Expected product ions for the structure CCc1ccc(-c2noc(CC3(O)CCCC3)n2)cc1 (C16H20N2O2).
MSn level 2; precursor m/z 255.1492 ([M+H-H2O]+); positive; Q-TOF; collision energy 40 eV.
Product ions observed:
Mz <- c(197.0711, 185.1076, 173.0721, 147.0924, 133.0768, 119.0601, 105.0704, 103.0547, 81.0703, 79.0546, 77.0394)
intensity <- c(41, 31, 32, 971, 38, 34, 331, 257, 999, 842, 254)
